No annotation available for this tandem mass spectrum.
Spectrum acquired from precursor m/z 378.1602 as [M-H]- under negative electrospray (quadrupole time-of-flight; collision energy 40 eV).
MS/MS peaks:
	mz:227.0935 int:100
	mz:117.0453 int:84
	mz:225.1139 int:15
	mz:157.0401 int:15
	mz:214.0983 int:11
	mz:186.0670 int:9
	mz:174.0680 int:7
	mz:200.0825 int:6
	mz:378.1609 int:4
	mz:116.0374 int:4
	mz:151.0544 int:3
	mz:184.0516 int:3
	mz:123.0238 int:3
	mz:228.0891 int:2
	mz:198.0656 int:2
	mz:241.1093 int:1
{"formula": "C17H25N5O3S", "name": "N-(4-cyanophenyl)-2-[4-(diethylsulfamoyl)piperazin-1-yl]acetamide", "smiles": "CCN(CC)S(=O)(=O)N1CCN(CC(=O)Nc2ccc(C#N)cc2)CC1"}
